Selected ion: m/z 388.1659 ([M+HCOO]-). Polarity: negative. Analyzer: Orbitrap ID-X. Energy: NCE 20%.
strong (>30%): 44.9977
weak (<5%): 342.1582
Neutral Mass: 343.1678
Candidate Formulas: C14H25N5O3S (-0.3 ppm), C15H31Cl2NO3 (-1.2 ppm), C13H29NO7S (+3.6 ppm), C14H28ClF2N3S (+4.8 ppm); 21 CHNOPSFCl formulas within 5 ppm
Formula: C14H25N5O3S
Precursor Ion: C15H26N5O5S-
Smiles: C1CN(S(C)(=O)=O)CCC1NC(=O)NC(C)c1cnn(C)c1C
